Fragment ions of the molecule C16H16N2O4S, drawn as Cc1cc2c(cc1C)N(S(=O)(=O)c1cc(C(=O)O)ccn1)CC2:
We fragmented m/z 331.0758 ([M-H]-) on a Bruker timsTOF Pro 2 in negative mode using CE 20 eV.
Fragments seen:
146.097/18
210.060/100
223.124/16
239.119/2
287.087/19
331.077/13
CCS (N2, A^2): 174.3
